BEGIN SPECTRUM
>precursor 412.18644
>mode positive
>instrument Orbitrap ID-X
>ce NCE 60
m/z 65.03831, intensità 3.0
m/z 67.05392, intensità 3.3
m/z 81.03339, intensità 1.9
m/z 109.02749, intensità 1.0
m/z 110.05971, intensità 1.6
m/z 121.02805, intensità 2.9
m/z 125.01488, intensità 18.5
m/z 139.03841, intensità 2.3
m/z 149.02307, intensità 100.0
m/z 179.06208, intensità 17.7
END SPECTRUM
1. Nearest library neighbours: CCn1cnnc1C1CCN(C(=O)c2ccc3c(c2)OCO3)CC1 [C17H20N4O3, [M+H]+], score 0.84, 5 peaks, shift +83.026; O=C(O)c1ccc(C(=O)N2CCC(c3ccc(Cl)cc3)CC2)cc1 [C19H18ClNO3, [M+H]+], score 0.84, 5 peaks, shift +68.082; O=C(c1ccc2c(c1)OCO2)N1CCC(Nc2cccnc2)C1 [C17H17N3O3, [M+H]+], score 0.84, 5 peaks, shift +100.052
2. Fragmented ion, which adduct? [M+H]+
3. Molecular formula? C22H25N3O5
4. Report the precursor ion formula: C22H26N3O5+
5. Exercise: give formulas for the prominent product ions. 149.02307 C8H5O3+; 67.05392 C5H7+; 65.03831 C5H5+
6. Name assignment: 1-(2H-1,3-BENZODIOXOLE-5-CARBONYL)-4-[5-METHYL-4-(PYRROLIDINE-1-CARBONYL)-1,3-OXAZOL-2-YL]PIPERIDINE
7. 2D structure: Cc1oc(C2CCN(C(=O)c3ccc4c(c3)OCO4)CC2)nc1C(=O)N1CCCC1
